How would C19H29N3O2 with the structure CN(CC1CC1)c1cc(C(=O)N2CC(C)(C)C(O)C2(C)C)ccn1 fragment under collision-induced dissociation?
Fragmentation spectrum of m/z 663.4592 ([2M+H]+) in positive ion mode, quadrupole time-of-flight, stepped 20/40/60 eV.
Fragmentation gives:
strong (>30%): 332.2335 [C19H30N3O2+]
medium (5-30%): 278.1865 [C15H24N3O2+]
CCS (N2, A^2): 272.2
